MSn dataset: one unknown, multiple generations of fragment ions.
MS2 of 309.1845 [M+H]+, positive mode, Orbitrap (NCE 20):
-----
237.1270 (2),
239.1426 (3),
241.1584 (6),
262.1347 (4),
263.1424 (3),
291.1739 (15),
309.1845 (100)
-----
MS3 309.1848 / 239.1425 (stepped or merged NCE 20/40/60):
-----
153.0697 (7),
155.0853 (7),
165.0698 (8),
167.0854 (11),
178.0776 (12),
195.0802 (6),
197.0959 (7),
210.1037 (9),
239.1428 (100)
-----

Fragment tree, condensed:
C21H25O2+, minus C4H6O gives C17H19O+
Formula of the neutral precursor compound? C21H24O2
Structure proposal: C#CC1(O)CCC2C3CCC4=CC(=O)CCC4=C3C=CC21CC
Substance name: Gestrinone
